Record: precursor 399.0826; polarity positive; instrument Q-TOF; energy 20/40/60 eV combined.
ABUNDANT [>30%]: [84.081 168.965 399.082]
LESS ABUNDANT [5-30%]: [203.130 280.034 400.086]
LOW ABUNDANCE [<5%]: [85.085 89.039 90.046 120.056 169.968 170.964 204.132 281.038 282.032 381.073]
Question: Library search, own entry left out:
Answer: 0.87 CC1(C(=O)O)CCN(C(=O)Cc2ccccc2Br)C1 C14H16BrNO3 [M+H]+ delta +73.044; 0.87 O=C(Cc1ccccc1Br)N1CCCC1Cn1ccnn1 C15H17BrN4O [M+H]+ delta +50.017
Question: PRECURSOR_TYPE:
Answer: [M+H]+
Question: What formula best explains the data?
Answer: C19H19BrN4O
Question: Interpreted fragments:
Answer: 280.034 C13H15BrNO+, 203.130 C11H15N4+, 168.965 C7H6Br+, 90.046 C7H6+, 84.081 C5H10N+
Question: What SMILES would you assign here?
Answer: c1(CC(=O)N2CCC(Nc3ccc(C#N)cn3)CC2)ccc(Br)cc1
